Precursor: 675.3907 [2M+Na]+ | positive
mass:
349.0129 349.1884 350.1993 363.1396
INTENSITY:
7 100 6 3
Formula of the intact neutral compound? C20H26N2O2
MS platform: Bruker timsTOF Pro 2
CE: stepped 20/40/60 eV
CCS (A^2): 267.3
